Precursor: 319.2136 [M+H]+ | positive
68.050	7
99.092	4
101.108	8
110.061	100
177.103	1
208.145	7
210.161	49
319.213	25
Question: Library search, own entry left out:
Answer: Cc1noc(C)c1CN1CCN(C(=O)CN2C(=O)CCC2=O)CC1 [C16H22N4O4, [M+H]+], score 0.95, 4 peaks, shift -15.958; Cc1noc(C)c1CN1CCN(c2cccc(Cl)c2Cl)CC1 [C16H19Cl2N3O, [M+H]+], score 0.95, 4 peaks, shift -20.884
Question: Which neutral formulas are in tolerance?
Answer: C17H26N4O2 (+2.3 ppm), C10H23FN10O (+7.2 ppm), C14H30N4O2S (-8.2 ppm), C12H24F2N8 (-9.0 ppm); 13 CHNOPSFCl formulas within 10 ppm
Question: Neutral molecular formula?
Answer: C17H26N4O2
Question: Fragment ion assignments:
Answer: 210.161 C11H20N3O+, 110.061 C6H8NO+, 101.108 C5H13N2+
Question: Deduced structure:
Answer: Cc1noc(C)c1CN1CCN(Cc2c(C)noc2C)C(C)C1
Question: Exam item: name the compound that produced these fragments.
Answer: 1,4-bis[(3,5-dimethyl-1,2-oxazol-4-yl)methyl]-2-methylpiperazine
Question: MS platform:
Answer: Bruker timsTOF Pro 2
Question: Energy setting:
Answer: 20 eV
Question: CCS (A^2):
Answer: 183.0
